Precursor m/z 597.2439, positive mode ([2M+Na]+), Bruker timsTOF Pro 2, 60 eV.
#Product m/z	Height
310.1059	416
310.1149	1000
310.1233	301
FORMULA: C15H17N3O3
RDBE: 9
